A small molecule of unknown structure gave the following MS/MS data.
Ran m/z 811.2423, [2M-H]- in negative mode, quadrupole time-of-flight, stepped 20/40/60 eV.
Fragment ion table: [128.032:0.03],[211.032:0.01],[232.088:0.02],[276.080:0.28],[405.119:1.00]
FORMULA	C22H16F2N4O2
GROUPS	amide; benzene ring; imidazole; aryl fluoride
SMILES	O=C(CNC(=O)c1ccc(-n2cnc3ccccc32)cc1)Nc1ccc(F)c(F)c1
